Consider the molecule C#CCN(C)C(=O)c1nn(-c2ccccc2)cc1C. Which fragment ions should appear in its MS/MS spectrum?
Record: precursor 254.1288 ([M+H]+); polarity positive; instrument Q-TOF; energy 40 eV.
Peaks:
{{185.0719, 100}; {142.0532, 23}; {130.0658, 19}; {128.0504, 16}; {77.0396, 10}; {104.0502, 9}; {117.0579, 9}; {155.0612, 5}; {116.0500, 4}; {103.0549, 4}; {156.0681, 4}; {140.0504, 3}; {157.0766, 2}}
